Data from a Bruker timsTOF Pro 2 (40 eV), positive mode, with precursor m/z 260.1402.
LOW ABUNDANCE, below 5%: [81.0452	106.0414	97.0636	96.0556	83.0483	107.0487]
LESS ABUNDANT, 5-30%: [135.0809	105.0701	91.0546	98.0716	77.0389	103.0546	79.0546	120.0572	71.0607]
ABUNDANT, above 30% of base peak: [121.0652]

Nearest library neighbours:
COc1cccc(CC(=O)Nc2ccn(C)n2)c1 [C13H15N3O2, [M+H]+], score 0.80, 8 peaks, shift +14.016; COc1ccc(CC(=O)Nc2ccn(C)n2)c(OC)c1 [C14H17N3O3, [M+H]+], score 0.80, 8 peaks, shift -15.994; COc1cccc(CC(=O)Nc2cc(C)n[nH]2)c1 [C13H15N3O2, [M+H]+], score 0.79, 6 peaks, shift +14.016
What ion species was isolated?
[M+H]+
Elemental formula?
C14H17N3O2
Note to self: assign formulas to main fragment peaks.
135.0809 C9H11O+, 121.0652 C8H9O+, 105.0701 C8H9+, 103.0546 C8H7+, 98.0716 C4H8N3+, 91.0546 C7H7+, 79.0546 C6H7+, 77.0389 C6H5+
Q: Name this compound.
3-(3-methoxyphenyl)-N-(1-methyl-1H-pyrazol-4-yl)propanamide
Give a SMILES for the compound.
COc1cccc(CCC(=O)Nc2cnn(C)c2)c1
